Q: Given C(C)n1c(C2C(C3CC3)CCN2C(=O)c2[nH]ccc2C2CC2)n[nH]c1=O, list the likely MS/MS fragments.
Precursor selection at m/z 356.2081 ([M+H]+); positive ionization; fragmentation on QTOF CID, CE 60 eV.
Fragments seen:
strong (>30%): 77.0396 [C6H5+] 79.0552 [C6H7+] 106.0660 [C7H8N+] 110.0972 [C7H12N+]
medium (5-30%): 68.0507 [C4H6N+] 81.0710 [C6H9+] 86.0360 [C2H4N3O+] 114.0669 [C4H8N3O+]
CCS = 184.8
